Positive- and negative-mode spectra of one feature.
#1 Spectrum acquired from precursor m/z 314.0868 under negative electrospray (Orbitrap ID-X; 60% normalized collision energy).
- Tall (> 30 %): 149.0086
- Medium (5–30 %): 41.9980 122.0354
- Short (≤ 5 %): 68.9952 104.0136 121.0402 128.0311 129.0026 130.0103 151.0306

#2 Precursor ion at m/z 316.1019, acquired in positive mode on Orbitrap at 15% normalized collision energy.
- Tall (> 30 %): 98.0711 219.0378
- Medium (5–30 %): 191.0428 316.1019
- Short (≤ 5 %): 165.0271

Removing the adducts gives 315.0941 from 314.0868 as [M-H]-, 315.0946 from 316.1019 as [M+H]+.
Q: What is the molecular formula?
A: C12H12F3N5O2
Q: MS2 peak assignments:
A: from the [M+H]+ precursor, 219.0378 C8H6F3N2O2+; 191.0428 C7H6F3N2O+; 98.0711 C4H8N3+
Q: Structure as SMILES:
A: Cc1cc(NC(=O)C(C)n2nc(C(F)(F)F)ccc2=O)n[nH]1
